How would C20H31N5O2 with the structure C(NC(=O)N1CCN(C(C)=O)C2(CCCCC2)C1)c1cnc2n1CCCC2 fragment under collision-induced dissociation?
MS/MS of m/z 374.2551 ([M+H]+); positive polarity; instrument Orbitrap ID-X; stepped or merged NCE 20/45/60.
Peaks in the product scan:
86.060 <2>(C4H8NO+) 87.055 <3>(C3H7N2O+) 99.055 <3>(C4H7N2O+) 123.091 <43>(C7H11N2+) 135.092 <100>(C8H11N2+) 178.098 <43>(C9H12N3O+) 181.134 <3>(C10H17N2O+) 374.255 <42>(C20H32N5O2+)
